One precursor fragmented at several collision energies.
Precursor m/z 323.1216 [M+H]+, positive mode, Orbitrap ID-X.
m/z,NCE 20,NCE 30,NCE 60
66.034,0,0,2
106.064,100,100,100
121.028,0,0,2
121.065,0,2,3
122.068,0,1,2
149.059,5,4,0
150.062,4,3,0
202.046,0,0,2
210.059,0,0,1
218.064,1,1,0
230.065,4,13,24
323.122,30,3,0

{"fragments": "230.065 C8H7F3N5+", "formula": "C14H13F3N6", "smiles": "CN(CCc1ccncc1)c1ccc2nnc(C(F)(F)F)n2n1"}
